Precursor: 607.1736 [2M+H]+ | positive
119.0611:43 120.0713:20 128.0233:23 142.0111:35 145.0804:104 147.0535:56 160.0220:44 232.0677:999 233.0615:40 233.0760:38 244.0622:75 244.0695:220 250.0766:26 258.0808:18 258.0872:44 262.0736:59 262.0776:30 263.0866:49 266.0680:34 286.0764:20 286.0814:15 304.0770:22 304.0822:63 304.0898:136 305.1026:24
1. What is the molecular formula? C15H11F2N3O2
2. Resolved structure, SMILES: O=C1CCN(C(=O)c2ncc(F)cc2F)c2ccccc2N1
3. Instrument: Bruker timsTOF Pro 2
4. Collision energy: 60 eV
5. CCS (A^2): 219.2
